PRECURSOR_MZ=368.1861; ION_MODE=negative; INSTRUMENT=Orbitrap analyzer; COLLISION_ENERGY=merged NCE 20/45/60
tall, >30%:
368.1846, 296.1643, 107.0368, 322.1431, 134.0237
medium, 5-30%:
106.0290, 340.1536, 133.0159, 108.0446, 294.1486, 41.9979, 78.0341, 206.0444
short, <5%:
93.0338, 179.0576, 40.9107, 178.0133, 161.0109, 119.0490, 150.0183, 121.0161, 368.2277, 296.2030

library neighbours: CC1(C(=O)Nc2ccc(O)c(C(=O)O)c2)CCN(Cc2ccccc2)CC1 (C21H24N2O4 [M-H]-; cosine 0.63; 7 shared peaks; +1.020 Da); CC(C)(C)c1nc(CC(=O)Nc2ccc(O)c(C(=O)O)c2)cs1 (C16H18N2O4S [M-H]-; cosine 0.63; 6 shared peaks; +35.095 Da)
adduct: [M-H]-
candidate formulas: C14H31N3O6S (+0.1 ppm), C22H27NO4 (-1.7 ppm), C17H27F4NO3 (+1.8 ppm), C19H28FNO5 (-4.8 ppm), C15H24F5N5 (-4.9 ppm); 25 CHNOPSFCl formulas within 5 ppm
formula: C22H27NO4
precursor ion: C22H26NO4-
diagnostic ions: 41.9979 = cyanate
groups: ester; amide; phenol; benzene ring
smiles: CCOC(=O)c1cc(NC(=O)C(C)c2ccc(CC(C)C)cc2)ccc1O
